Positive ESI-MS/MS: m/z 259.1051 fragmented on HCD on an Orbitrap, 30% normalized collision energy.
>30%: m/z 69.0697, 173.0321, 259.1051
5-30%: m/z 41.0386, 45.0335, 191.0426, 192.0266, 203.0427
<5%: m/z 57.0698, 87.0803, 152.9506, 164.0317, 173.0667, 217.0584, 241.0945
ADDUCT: [M+H]+
FORMULA: C12H13F3N2O
FRAGMENTS: 203.0427 C8H6F3N2O+; 191.0426 C7H6F3N2O+; 173.0321 C7H4F3N2+; 69.0697 C5H9+; 45.0335 C2H5O+
SMILES: CC(C)C1COC(c2ccc(C(F)(F)F)cn2)=N1
